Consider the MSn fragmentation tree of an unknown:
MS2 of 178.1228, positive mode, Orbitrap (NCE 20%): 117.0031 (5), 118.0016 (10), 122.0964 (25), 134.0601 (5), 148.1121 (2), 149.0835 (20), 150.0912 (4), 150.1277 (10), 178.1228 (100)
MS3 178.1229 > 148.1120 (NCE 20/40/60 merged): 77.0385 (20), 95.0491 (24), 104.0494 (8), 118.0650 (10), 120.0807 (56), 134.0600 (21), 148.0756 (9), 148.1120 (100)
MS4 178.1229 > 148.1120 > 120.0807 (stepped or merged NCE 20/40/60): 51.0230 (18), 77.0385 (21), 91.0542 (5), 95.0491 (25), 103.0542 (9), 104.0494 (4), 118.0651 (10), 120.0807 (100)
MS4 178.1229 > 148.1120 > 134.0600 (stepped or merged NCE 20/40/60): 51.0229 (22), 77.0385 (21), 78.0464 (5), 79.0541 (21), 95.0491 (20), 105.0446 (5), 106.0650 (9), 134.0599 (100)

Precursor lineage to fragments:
C11H16NO+ -(CH2O)-> C10H14N+ -(C2H4)-> C8H10N+
Ion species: [M+H]+. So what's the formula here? C11H15NO. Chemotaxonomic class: Benzoyl derivatives. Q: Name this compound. 4-(Diethylamino)benzaldehyde. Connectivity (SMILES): C(=O)c1ccc(N(CC)CC)cc1.
